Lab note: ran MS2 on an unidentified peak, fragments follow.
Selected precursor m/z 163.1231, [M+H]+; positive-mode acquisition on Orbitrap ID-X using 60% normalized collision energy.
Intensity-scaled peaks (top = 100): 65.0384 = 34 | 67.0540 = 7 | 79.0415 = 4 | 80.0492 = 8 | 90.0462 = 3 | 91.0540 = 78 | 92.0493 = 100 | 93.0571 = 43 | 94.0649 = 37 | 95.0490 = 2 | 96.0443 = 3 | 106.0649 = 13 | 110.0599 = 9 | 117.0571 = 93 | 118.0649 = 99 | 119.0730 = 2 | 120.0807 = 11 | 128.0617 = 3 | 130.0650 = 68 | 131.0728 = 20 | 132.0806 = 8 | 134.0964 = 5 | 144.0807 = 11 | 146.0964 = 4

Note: [M+H]+ assumed; M = 163.1231 - 1.0073 = 162.1158 Da.
No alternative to C10H14N2 lies within 5 ppm; its error is +0.8 ppm and RDBE is 5.
Taking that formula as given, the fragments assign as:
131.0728 C9H9N+, loss of CH6N
130.0650 C9H8N+, loss of CH7N
118.0649 C8H8N+, loss of C2H7N
117.0571 C8H7N+, loss of C2H8N
94.0649 C6H8N+, loss of C4H7N
93.0571 C6H7N+, loss of C4H8N
92.0493 C6H6N+, loss of C4H9N
91.0540 C7H7+, loss of C3H8N2
65.0384 C5H5+, loss of C5H10N2
Annotation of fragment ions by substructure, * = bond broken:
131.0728 *CCCC(*)c1cccnc1
130.0650 *CCCC(*)c1cccnc1
118.0649 *CCC(*)c1cccnc1
117.0571 *CCC(*)c1cccnc1
It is 3-(piperidin-2-yl)pyridine, C10H14N2; SMILES string c1cncc(C2CCCCN2)c1.
Predicted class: Alkaloids and derivatives
What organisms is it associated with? Nicotiana glauca, Anabasis aphylla, Nicotiana tabacum, Duboisia myoporoides and 62 more
